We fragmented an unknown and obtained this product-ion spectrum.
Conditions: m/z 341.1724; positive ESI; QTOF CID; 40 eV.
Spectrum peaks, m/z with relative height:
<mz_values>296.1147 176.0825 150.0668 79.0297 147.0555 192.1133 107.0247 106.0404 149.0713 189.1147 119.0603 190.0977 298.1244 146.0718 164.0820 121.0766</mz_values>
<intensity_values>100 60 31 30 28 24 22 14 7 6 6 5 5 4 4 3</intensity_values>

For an [M+H]+ ion, the uncharged species has mass 341.1724 - 1.0073 = 340.1651 Da.
Mass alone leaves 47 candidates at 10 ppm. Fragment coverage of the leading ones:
C17H20N6O2 +1.0 ppm, 99%
C14H21FN6O3 -2.3 ppm, 99%
C12H21ClN10 +3.5 ppm, 99%
C15H25N4O3P -3.8 ppm, 99%
C16H24N2O6 +5.0 ppm, 99%
The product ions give C17H20N6O2 and C12H21ClN10 the same support; formula: C17H20N6O2 (+1.0 ppm, RDBE 11).
Fragments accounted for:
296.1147 C15H14N5O2+, loss of dimethylamine or ethylamine (C2H7N)
192.1133 C10H14N3O+, loss of C7H7N3O
176.0825 C9H10N3O+, loss of C8H11N3O
150.0668 C7H8N3O+, loss of C10H13N3O
149.0713 C8H9N2O+, loss of C9H12N4O
147.0555 C8H7N2O+, loss of C9H14N4O
107.0247 C5H3N2O+, loss of C12H18N4O
106.0404 C5H4N3+, loss of C12H17N3O2
79.0297 C4H3N2+, loss of C13H18N4O2
The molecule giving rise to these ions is CCNC(=O)c1ccc(N2CCN(C(=O)c3cnccn3)CC2)nc1 (C17H20N6O2).
